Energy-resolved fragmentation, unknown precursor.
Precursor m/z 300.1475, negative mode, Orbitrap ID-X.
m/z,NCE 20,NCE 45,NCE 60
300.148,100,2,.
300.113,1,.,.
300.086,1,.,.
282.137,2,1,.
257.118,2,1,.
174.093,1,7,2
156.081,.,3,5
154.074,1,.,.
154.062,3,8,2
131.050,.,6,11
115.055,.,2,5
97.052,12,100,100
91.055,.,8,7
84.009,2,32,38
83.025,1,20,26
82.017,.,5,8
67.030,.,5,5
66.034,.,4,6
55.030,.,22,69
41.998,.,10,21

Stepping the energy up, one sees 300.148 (C15H18N5O2-) lose its lead to 97.052 (C3H5N4-).
1. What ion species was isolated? [M-H]-
2. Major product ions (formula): 131.050 C9H7O-, 97.052 C3H5N4-, 84.009 C3H2NO2-, 83.025 C3H3N2O-, 55.030 C2H3N2-, 41.998 CNO-
3. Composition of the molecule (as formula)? C15H19N5O2
4. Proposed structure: Cn1nncc1NC(=O)N1CC(O)C(Cc2ccccc2)C1
